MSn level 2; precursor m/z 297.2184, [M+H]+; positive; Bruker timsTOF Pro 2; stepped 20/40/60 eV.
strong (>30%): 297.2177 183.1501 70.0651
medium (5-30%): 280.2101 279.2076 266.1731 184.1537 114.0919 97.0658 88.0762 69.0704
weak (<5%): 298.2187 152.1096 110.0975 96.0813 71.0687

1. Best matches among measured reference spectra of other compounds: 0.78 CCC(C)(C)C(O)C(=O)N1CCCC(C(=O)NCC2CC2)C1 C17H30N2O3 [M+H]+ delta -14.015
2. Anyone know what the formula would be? C16H28N2O3
3. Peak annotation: 279.2076 C16H27N2O2+, 183.1501 C10H19N2O+, 97.0658 C6H9O+, 70.0651 C4H8N+, 69.0704 C5H9+
4. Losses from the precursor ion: H2O (water) to 279.2076
5. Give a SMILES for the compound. CN(CC(O)CNC(=O)C1(C)CCC1)C(=O)C1(C)CCC1
6. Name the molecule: N-{2-hydroxy-3-[(1-methylcyclobutyl)formamido]propyl}-N,1-dimethylcyclobutane-1-carboxamide
